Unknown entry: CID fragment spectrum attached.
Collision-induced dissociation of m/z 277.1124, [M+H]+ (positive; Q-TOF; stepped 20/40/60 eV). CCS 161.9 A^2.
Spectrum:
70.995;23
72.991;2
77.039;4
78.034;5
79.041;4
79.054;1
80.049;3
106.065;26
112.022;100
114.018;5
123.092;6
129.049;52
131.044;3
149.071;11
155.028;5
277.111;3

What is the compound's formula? C13H16N4OS. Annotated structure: Cc1nc(CNC(=O)NC(C)c2cccnc2)cs1.
